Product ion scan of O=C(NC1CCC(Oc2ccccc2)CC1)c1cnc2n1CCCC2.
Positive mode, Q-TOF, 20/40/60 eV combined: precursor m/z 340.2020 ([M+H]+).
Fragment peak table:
81.0446,0.04 C4H5N2+
82.0524,0.03 C4H6N2+
98.0965,0.03 C6H12N+
107.0244,0.03 C5H3N2O+
122.0843,0.20 C7H10N2+
123.0919,0.16 C7H11N2+
135.0924,0.03
136.1000,0.07
149.0715,0.12 C8H9N2O+
149.1076,0.03
163.1228,0.07
164.0824,0.03 C8H10N3O+
164.1186,0.03 C9H14N3+
166.0980,0.21 C8H12N3O+
190.0979,0.03 C10H12N3O+
192.1133,0.04 C10H14N3O+
204.1138,0.09 C11H14N3O+
218.1293,0.02 C12H16N3O+
246.1604,0.15 C14H20N3O+
340.2026,1.00 C20H26N3O2+
Ion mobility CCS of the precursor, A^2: 197.7
